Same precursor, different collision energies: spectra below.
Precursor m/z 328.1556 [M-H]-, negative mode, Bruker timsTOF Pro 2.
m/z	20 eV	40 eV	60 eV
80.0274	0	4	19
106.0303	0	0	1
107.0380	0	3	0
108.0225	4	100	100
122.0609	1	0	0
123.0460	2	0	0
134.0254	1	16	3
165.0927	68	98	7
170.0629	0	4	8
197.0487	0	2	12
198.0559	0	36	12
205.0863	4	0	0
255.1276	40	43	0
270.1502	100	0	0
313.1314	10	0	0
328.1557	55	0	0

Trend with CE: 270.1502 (C17H20NO2-) dominant early, 108.0225 (C6H4O2-) dominant late.
Peak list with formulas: 313.1314 C18H19NO4-; 270.1502 C17H20NO2-; 255.1276 C16H17NO2-; 165.0927 C10H13O2-; 134.0254 C7H4NO2-; 108.0225 C6H4O2-; 80.0274 C5H4O-. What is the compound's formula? C19H23NO4. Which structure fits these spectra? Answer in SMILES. COc1ccc(NC(=O)COc2cccc(OCC(C)C)c2)cc1.
